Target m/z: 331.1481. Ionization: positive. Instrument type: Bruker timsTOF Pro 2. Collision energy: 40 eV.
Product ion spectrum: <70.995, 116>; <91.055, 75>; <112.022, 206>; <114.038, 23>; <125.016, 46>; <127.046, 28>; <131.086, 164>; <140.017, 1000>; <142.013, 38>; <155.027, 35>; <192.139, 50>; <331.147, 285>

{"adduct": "[M+H]+", "neutral_mass": "330.1402", "fragments": "192.139 C12H18NO+, 140.017 C6H6NOS+, 131.086 C10H11+, 112.022 C5H6NS+, 91.055 C7H7+", "diagnostic_ions": "91.055 = benzyl/tropylium", "formula": "C18H22N2O2S", "rdbe": "9", "smiles": "n1c(C)sc(C(=O)N2CCOC(CCc3ccccc3)C2)c1C"}
